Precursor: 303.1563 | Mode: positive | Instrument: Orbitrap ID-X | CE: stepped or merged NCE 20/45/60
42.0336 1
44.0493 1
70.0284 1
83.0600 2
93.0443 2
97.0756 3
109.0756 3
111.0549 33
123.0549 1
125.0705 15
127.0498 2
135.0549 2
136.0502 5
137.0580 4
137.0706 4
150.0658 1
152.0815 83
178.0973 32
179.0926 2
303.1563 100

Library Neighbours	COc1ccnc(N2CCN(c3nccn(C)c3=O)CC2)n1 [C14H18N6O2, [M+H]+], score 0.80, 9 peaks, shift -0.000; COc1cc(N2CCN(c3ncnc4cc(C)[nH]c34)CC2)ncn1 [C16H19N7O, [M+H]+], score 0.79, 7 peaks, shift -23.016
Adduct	[M+H]+
Formula	C14H18N6O2
Name	3-[4-(6-methoxypyrimidin-4-yl)piperazin-1-yl]-1-methyl-1,2-dihydropyrazin-2-one
Smiles	COc1cc(N2CCN(c3nccn(C)c3=O)CC2)ncn1
